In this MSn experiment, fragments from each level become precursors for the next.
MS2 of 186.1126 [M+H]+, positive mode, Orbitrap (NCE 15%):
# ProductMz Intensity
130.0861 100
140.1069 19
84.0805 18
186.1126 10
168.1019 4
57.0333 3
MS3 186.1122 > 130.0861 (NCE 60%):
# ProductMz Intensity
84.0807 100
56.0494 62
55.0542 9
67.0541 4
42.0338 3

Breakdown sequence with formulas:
C9H16NO3+ -(C3H4O)-> C6H12NO2+
1. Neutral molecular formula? C9H15NO3
2. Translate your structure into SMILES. CCC(=O)N1CCCCC1C(=O)O
